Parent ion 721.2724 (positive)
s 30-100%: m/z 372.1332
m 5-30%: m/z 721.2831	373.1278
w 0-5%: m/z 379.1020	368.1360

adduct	[2M+Na]+
formula	C20H19N3O3
precursor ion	C40H38N6NaO6+
instrument	Bruker timsTOF Pro 2
collision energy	stepped 20/40/60 eV
